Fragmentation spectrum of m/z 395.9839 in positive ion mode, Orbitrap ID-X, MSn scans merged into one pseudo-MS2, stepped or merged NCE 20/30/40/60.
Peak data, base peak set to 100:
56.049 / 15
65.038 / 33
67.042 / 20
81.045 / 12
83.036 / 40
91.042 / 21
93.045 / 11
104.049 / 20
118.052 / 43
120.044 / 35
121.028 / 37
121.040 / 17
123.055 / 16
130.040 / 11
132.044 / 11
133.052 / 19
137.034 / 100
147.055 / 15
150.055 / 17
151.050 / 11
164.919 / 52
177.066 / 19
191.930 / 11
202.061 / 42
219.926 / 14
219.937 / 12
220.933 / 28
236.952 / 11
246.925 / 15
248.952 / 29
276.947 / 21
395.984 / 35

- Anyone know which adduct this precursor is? [M+H]+
- Which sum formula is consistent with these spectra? C14H10IN3O3
- What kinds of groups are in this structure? amide, nitrile, benzene ring, furan
- Proposed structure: O=C(COc1ccccc1C#N)NN=Cc1ccc(I)o1
